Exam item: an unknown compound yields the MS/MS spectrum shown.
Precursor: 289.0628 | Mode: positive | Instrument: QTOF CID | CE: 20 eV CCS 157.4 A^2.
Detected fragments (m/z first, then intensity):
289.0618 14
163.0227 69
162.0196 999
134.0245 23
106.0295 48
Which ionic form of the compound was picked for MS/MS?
[M+H]+
Monoisotopic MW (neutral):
288.0546
What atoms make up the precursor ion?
C14H10FN2O4+
Which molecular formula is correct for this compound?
C14H9FN2O4
Index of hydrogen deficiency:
11
What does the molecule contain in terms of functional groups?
amide; phenol; benzene ring; furan; aryl fluoride
What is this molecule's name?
N-(5-fluoro-2-hydroxyphenyl)-5-(furan-2-yl)-1,3-oxazole-4-carboxamide
Candidate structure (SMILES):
O=C(Nc1cc(F)ccc1O)c1ncoc1-c1ccco1
